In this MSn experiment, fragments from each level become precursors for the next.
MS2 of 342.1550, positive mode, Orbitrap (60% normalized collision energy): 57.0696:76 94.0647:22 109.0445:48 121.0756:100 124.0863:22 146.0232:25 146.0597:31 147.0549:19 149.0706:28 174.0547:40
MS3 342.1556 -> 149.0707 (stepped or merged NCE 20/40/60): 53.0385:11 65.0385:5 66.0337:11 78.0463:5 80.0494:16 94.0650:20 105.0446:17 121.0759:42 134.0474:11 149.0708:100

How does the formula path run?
C17H20N5O3+ -(C9H11N3O2)-> C8H9N2O+
- Precursor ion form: [M+H]+
- Formula: C17H19N5O3
- Give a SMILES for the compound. CN1C(=O)CC(C(=O)Nc2cccc(C(N)=O)c2)C1c1ccnn1C
